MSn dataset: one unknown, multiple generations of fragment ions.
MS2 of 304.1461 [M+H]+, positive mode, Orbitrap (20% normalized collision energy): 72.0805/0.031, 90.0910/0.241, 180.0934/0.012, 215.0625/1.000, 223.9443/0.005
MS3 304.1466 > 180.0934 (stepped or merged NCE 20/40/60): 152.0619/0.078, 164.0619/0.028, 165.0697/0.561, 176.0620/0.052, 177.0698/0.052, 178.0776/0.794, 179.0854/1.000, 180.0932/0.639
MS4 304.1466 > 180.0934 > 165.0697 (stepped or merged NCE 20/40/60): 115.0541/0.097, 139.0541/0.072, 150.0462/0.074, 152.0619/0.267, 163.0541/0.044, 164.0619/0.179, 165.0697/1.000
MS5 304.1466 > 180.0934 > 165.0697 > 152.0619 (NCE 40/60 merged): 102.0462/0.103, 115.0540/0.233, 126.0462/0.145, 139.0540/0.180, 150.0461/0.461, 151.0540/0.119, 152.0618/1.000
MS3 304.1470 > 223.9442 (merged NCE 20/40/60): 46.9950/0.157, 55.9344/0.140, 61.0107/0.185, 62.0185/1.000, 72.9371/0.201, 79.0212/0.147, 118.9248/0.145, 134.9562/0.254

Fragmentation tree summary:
C18H23ClNO+ -(C4H11ClNO)-> C14H12+ -(CH3)-> C13H9+ -(CH)-> C12H8+
Determine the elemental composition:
C18H22ClNO
What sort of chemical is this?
Benzenoids > Benzene and substituted derivatives > Diphenylmethanes
Suggested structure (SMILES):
CN(C)CCOC(C)(c1ccccc1)c1ccc(Cl)cc1
Identity:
Chlorphenoxamine
